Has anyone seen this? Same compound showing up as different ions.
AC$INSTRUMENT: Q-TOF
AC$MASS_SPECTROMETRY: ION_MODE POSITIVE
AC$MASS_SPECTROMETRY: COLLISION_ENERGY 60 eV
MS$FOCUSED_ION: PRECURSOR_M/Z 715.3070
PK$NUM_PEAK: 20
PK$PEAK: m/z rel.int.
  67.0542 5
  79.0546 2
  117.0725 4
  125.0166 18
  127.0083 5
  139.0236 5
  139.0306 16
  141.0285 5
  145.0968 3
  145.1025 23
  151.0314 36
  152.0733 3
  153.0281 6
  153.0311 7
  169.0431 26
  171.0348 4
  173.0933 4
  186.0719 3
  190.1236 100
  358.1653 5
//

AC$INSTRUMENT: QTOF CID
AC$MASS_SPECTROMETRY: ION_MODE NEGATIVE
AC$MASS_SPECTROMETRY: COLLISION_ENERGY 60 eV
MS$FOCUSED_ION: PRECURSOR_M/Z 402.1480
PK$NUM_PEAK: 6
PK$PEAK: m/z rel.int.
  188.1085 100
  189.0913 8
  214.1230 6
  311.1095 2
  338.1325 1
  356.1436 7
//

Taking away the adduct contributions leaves 357.1499 from 715.3070 as [2M+H]+; 357.1498 from 402.1480 as [M+HCOO]-.
Formula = C21H24ClNO2
Fragments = from the [2M+H]+ precursor, 190.1236 C12H16NO+, 169.0431 C9H10ClO+, 151.0314 C9H8Cl+, 145.1025 C11H13+, 125.0166 C7H6Cl+
Smiles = C(CCO)(NC(=O)C1C2C3CC4C5C3CC2C5C41)c1ccc(Cl)cc1
